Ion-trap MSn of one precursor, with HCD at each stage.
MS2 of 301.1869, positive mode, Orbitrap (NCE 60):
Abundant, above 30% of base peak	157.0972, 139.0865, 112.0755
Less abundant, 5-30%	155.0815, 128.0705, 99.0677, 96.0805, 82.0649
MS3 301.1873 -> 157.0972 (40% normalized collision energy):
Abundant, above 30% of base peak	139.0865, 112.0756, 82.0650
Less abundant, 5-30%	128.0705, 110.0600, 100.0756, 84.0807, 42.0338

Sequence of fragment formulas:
C13H25N4O4+ -(C6H12N2O2)-> C7H13N2O2+
{"adduct": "[M+H]+", "formula": "C13H24N4O4", "smiles": "CCCCNC(=O)NC(=O)CN1CCCC(O)(C(N)=O)C1"}
